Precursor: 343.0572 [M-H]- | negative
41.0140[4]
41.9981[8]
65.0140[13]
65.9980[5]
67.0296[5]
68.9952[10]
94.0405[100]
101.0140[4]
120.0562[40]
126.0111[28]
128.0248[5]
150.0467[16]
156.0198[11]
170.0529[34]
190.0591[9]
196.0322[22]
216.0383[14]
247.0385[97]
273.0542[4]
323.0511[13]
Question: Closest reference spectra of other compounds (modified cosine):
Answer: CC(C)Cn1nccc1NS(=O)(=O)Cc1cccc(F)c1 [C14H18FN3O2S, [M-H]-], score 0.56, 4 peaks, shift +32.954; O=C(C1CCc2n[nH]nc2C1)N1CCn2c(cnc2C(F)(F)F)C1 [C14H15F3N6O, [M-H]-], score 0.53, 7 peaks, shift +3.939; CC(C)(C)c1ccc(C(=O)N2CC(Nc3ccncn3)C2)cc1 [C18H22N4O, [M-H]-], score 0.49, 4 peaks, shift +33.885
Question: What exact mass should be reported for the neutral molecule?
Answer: 344.0652
Question: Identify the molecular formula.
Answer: C14H12ClF3N4O
Question: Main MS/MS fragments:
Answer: 247.0385 C11H8ClN4O-; 170.0529 C7H6F2N3-; 150.0467 C7H5FN3-; 120.0562 C6H6N3-; 94.0405 C4H4N3-
Question: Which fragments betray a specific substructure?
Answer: 41.9981 = cyanate
Question: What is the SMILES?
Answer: O=C(Nc1ccc(Cl)cc1)c1cnn2c1NCCC2C(F)(F)F
Question: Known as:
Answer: N-(4-chlorophenyl)-7-(trifluoromethyl)-4H,5H,6H,7H-pyrazolo[1,5-a]pyrimidine-3-carboxamide
Question: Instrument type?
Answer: Orbitrap ID-X
Question: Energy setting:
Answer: 45% (normalized)
